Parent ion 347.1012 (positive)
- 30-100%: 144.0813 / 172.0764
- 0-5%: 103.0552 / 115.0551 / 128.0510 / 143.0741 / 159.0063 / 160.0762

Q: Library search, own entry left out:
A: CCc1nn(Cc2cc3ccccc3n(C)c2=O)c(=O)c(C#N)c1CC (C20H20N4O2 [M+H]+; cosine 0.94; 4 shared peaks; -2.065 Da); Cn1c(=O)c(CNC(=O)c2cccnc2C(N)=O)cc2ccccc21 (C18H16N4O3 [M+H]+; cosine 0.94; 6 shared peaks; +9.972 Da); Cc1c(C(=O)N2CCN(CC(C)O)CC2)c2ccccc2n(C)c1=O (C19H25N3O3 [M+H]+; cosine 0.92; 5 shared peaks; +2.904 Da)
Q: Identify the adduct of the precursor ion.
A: [M+H]+
Q: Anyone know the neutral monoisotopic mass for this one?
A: 346.0929
Q: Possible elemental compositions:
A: C9H16F2N4O8 (+0.9 ppm), C14H15N6O3P (-1.2 ppm), C13H19FN4O2S2 (+1.7 ppm), C18H13F3N2O2 (+2.9 ppm), C15H17ClF6 (+4.7 ppm); 103 CHNOPSFCl formulas within 10 ppm
Q: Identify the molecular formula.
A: C18H13F3N2O2
Q: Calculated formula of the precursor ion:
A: C18H14F3N2O2+
Q: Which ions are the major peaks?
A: 144.0813 C10H10N+
Q: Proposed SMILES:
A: Cn1c(=O)c(CNC(=O)c2ccc(F)c(F)c2F)cc2ccccc21
Q: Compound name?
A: 2,3,4-trifluoro-N-[(1-methyl-2-oxo-1,2-dihydroquinolin-3-yl)methyl]benzamide
Q: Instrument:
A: Bruker timsTOF Pro 2
Q: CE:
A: 40 eV
Q: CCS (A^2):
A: 175.2
